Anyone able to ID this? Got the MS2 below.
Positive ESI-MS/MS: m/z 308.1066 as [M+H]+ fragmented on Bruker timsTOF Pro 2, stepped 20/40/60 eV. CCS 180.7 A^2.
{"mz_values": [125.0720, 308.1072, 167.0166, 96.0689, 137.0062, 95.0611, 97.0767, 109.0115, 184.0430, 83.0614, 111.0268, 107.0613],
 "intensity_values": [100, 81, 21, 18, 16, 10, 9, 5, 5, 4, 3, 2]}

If [M+H]+ is correct, the neutral compound is 308.1066 - 1.0073 = 307.0993 Da.
formula_candidates=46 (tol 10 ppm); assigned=C14H17N3O3S; error=+0.9 ppm; rdbe=8
Product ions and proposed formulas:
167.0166 C8H7O2S+, loss of C6H11N3O
137.0062 C7H5OS+, loss of C7H13N3O2
125.0720 C6H9N2O+, loss of C8H9NO2S
96.0689 C5H8N2+, loss of C9H10NO3S
95.0611 C5H7N2+, loss of C9H11NO3S
Interpreted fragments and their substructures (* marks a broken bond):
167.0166 *C(=O)c1cc2c(s1)CCOC2
137.0062 *c1cc2c(s1)CCOC2
125.0720 *C(CO)c1cnn(C)c1
96.0689 *C(*)c1cnn(C)c1
This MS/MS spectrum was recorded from Cn1cc(C(CO)NC(=O)c2cc3c(s2)CCOC3)cn1, which has the formula C14H17N3O3S.
